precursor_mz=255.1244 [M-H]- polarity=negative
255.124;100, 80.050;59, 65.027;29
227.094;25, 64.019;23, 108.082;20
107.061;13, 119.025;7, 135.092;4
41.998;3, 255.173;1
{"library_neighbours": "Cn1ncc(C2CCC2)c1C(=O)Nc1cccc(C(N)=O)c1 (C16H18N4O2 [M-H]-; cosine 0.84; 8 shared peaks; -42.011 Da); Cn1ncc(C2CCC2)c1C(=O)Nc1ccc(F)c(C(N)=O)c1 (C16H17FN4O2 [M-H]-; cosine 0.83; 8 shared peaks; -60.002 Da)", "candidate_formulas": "C10H21FO6 (-2.1 ppm), C13H20O5 (+2.4 ppm), C14H16N4O (-2.9 ppm); 8 CHNOPSFCl formulas within 5 ppm", "formula": "C14H16N4O", "precursor_ion": "C14H15N4O-", "fragments": "227.094 C12H11N4O-; 107.061 C6H7N2-; 80.050 C5H6N-; 65.027 C4H3N-; 64.019 C4H2N-", "diagnostic_ions": "41.998 = cyanate", "smiles": "Cn1ncc(C2CCC2)c1C(=O)Nc1ccncc1", "instrument": "Orbitrap ID-X, MSn scans merged into one pseudo-MS2", "collision_energy": "NCE 20/40/45/60 merged"}
